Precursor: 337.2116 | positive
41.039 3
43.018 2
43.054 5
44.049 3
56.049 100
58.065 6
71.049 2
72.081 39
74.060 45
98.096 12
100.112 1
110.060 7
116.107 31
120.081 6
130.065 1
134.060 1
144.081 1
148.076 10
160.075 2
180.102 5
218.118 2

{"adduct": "[M+H]+", "formula": "C18H28N2O4", "precursor_ion": "C18H29N2O4+", "fragments": "74.060 C3H8NO+, 72.081 C4H10N+, 56.049 C3H6N+", "rdbe": "6", "smiles": "CCCC(=O)Nc1ccc(OCC(O)CNC(C)C)c(C(C)=O)c1", "name": "acebutolol", "instrument": "Orbitrap ID-X", "collision_energy": "NCE 60%"}
